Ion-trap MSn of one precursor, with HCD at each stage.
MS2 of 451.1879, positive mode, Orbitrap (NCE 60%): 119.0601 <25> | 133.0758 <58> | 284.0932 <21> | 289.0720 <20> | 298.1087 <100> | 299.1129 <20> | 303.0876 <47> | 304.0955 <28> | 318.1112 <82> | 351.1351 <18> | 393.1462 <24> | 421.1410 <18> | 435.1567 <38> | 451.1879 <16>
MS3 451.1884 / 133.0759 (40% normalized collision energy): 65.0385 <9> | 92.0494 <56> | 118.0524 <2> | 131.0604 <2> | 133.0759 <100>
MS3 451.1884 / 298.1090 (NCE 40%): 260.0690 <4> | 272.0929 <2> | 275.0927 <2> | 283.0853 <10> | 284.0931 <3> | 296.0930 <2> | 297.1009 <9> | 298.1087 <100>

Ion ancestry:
C26H23N6O2+, minus C18H14N4O2 gives C8H9N2+
C26H23N6O2+, minus C8H11NO2 gives C18H12N5+
Q: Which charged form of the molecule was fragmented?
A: [M+H]+
Q: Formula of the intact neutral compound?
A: C26H22N6O2
Q: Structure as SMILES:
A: COc1cc(OC)cc(-n2c(N)c(-c3nc4ccccc4n3C)c3nc4ccccc4nc32)c1
Q: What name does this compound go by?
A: 1-(3,5-dimethoxyphenyl)-3-(1-methyl-1H-benzimidazol-2-yl)-1H-pyrrolo[2,3-b]quinoxalin-2-amine
